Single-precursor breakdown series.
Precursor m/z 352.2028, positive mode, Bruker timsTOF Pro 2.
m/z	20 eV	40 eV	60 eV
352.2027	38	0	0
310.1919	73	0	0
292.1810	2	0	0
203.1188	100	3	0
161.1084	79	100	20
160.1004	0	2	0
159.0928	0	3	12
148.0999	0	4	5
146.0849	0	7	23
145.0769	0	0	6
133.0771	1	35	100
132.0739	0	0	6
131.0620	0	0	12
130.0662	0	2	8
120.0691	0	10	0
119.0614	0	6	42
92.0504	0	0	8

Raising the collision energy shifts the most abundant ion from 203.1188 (C12H15N2O+) to 133.0771 (C8H9N2+).
1. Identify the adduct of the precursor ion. [M+H]+
2. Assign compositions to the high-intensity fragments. 310.1919 C19H24N3O+; 203.1188 C12H15N2O+; 161.1084 C10H13N2+; 159.0928 C10H11N2+; 146.0849 C9H10N2+; 133.0771 C8H9N2+; 131.0620 C8H7N2+; 119.0614 C7H7N2+
3. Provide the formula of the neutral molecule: C21H25N3O2
4. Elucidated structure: CC(=O)N1CCCN(CC(=O)Nc2ccc(C)c(C)c2)c2ccccc21
